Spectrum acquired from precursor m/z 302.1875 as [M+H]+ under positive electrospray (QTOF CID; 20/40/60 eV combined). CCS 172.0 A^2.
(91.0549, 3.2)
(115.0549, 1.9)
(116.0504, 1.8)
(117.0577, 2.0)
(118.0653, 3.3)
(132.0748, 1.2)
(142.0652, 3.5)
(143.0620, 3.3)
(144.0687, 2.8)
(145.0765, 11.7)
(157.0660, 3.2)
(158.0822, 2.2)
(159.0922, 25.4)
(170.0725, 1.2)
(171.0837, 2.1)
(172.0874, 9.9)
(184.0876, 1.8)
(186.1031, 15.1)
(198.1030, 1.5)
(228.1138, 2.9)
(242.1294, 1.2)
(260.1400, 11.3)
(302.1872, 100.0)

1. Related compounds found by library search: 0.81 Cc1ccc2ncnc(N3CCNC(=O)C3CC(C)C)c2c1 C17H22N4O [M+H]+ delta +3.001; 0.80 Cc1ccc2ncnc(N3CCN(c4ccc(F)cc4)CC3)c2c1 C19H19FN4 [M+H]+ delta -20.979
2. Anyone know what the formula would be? C17H23N3O2
3. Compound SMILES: n1cnc2ccc(C)cc2c1N1CCOC(COC(C)C)C1
4. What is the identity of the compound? 6-methyl-4-{2-[(propan-2-yloxy)methyl]morpholin-4-yl}quinazoline
